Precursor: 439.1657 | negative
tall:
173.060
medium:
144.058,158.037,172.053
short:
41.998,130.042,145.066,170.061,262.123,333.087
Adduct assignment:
[M-H]-
Calculate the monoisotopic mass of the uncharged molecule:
440.1736
Candidate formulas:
C27H24N2O4 (-1.4 ppm), C14H23F3N8O5 (-3.1 ppm), C18H33Cl2F3O4 (+4.9 ppm); 99 CHNOPSFCl formulas within 5 ppm
What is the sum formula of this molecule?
C27H24N2O4
Deduced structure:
Cc1cc(O)cc(C)c1C=C1C(=O)N(Cc2ccccc2)C(=O)N(Cc2ccccc2)C1=O
Instrument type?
Orbitrap ID-X
Energy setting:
NCE 60%
